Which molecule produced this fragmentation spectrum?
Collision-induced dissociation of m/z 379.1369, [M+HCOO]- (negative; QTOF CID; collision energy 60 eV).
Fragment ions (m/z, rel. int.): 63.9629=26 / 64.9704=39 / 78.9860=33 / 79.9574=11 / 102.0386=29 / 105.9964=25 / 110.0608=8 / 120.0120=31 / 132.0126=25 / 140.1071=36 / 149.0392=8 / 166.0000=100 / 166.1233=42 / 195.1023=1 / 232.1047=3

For [M+HCOO]- the neutral molecule weighs 379.1369 - 44.9982 = 334.1387.
Formula: C14H26N2O3S2, +0.6 ppm, RDBE 3 (one of 58 candidates at 10 ppm).
Formulas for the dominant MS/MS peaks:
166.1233 C10H16NO-, loss of C5H11NO4S2
166.0000 C4H8NO2S2-, loss of C11H19NO3
140.1071 C8H14NO-, loss of C7H13NO4S2
132.0126 C4H6NO2S-, loss of C11H21NO3S
120.0120 C3H6NO2S-, loss of C12H21NO3S
102.0386 C4H8NS-, loss of C11H19NO5S
78.9860 CH3O2S-, loss of C14H24N2O3S
64.9704 HO2S-, loss of C15H26N2O3S
63.9629 O2S-, loss of C15H27N2O3S
Candidate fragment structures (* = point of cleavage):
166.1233 *CCNC(=O)CC1CC(C)(C)C1
166.0000 *S(=O)(=O)N1CCSCC1
140.1071 *NC(=O)CC1CC(C)(C)C1
102.0386 *N1CCSCC1
Answer: 2-(3,3-dimethylcyclobutyl)-N-[2-(thiomorpholine-4-sulfonyl)ethyl]acetamide; C14H26N2O3S2; CC1(C)CC(CC(=O)NCCS(=O)(=O)N2CCSCC2)C1
